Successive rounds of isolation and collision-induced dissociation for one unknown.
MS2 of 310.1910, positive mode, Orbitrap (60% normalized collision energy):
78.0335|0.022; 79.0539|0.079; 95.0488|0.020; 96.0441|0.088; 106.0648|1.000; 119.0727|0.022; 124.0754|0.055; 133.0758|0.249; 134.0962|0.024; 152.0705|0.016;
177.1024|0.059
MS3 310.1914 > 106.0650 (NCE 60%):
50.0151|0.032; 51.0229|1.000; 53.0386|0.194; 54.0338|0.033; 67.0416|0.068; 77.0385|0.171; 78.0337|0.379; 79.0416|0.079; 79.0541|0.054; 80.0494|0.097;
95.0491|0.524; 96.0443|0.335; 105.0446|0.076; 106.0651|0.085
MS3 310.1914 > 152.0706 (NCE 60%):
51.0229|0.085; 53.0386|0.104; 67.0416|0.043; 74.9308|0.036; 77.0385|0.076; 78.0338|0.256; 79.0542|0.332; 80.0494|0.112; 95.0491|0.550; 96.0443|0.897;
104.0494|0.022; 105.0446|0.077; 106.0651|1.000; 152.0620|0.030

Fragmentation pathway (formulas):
C19H24N3O+ -(C12H16N2O)-> C7H8N+
ADDUCT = [M+H]+
FORMULA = C19H23N3O
SMILES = CCc1cccnc1C(=O)N1CCN(c2cccc(C)c2)CC1
